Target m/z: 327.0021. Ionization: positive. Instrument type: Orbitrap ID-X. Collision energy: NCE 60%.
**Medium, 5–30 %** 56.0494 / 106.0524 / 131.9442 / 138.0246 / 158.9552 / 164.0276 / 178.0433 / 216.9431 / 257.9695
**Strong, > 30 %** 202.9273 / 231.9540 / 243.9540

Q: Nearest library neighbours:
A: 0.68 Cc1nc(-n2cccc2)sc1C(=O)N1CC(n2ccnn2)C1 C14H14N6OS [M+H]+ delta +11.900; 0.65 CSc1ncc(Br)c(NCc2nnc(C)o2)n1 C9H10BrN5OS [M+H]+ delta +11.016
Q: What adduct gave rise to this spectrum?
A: [M+H]+
Q: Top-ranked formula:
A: C10H11BrN6S
Q: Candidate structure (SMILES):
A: CSc1ncc(Br)c(N2CC(n3nccn3)C2)n1
